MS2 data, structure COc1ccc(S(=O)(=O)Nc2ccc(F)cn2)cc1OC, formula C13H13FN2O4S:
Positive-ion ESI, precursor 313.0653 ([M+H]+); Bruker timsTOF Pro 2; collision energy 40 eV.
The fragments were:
major (over 30%): 77.0392 122.0368 123.0453 137.0602 138.0682 153.0554 231.0569 232.0642
Ion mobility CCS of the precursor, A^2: 169.2
